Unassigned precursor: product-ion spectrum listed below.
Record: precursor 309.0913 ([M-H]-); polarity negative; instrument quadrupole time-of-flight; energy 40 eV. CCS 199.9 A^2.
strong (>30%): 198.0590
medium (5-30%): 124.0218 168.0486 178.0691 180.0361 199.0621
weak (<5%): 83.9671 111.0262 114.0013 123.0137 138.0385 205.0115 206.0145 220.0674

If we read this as [M-H]-, the neutral should be 309.0913 + 1.0073 = 310.0986 Da.
56 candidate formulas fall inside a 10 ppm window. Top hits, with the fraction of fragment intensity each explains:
C14H18N2O4S -0.5 ppm, 99%
C14H16ClFN4O -3.5 ppm, 99%
C11H19FN2O5S -4.2 ppm, 99%
Parsimony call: C14H18N2O4S (-0.5 ppm, RDBE 7) beats C14H16ClFN4O, which covers the fragments equally but needs more heteroatom kinds.
Explaining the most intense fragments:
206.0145 C9H6N2O2S-, loss of C5H11O2
180.0361 C8H8N2OS-, loss of C6H9O3
124.0218 C6H6NS-, loss of C8H11NO4
114.0013 C4H4NOS-, loss of C10H13NO3
Substructures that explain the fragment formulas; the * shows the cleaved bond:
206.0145 *C(=O)CN(*)C(=O)c1csc(C2CC2)n1
180.0361 *CN(*)C(=O)c1csc(C2CC2)n1
124.0218 *c1csc(C2CC2)n1
114.0013 *C(=O)c1csc(*)n1
So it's O=C(O)CN(C(=O)c1csc(C2CC2)n1)C1CCOCC1, which fits C14H18N2O4S.
